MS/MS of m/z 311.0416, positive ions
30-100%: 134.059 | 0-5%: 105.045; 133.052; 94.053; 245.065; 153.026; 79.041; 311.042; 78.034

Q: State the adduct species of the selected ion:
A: [M+H]+
Q: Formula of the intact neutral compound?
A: C12H8F2N4O2S
Q: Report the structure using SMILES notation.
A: O=S(=O)(Nc1nc2ccccn2n1)c1c(F)cccc1F
Q: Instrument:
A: Bruker timsTOF Pro 2
Q: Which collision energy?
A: 40 eV
Q: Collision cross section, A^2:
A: 160.9
